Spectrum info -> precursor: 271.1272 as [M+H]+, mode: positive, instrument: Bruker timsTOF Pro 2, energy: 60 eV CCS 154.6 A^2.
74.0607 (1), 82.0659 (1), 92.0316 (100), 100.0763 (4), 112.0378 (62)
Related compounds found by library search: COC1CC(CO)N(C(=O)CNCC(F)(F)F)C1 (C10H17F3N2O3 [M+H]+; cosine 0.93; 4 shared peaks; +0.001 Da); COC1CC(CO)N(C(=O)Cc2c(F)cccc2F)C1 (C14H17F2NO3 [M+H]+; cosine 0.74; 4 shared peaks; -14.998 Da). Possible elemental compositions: C7H19ClN6O3 (-2.9 ppm), C10H17F3N2O3 (+2.9 ppm), C8H14F4N6 (-6.2 ppm), C18H16F2 (-7.7 ppm), C18H19Cl (+8.9 ppm); 21 CHNOPSFCl formulas within 10 ppm. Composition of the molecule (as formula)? C10H17F3N2O3. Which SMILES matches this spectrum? COCC1CN(C(=O)CNCC(F)(F)F)CCO1.
